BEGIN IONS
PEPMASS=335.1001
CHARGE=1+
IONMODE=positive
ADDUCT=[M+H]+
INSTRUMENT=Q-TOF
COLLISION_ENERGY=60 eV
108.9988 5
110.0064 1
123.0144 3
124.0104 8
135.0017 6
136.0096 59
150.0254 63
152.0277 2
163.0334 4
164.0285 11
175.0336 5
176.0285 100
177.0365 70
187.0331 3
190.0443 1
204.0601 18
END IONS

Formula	C15H18N4OS2
Groups	amide, aniline nitrogen, thioether, pyrrolidine, thiophene, pyrimidine
Smiles	O=C(C1CCCN1c1ncnc2ccsc12)N1CCSCC1
Name	4-(1-{thieno[3,2-d]pyrimidin-4-yl}pyrrolidine-2-carbonyl)thiomorpholine
